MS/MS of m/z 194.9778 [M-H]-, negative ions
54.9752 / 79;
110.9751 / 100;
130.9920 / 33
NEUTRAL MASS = 195.9851
CANDIDATE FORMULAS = C5H3ClF2N2O2 (-0.2 ppm), C10H6Cl2 (+2.1 ppm), C6H7ClFO2P (-2.8 ppm), C5H5FO5S (+4.6 ppm); 7 CHNOPSFCl formulas within 5 ppm
FORMULA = C5H3ClF2N2O2
SMILES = O=C(O)c1nn(C(F)F)cc1Cl
INSTRUMENT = Orbitrap ID-X
COLLISION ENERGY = merged NCE 15/20/60
